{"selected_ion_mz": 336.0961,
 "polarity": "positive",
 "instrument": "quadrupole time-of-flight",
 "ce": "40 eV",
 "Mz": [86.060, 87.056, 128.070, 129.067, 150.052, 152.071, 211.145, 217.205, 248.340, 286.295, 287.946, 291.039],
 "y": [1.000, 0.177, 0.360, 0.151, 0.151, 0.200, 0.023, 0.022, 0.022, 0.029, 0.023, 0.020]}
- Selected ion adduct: [M+Na]+
- Neutral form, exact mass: 313.1063
- Composition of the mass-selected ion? C16H15N3NaO4+
- Annotate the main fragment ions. 150.052 C6H9NNaO2+, 128.070 C6H10NO2+, 86.060 C4H8NO+
- Assign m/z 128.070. C6H10NO2+
- What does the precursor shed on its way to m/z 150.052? C10H6N2O2
- State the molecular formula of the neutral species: C16H15N3O4
- Equivalents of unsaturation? 11
- Detected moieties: amide, alcohol, benzene ring, pyrrolidine, furan
- SMILES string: O=C(C)N1CC(O)CC1c1nc(-c2cc3ccccc3o2)no1
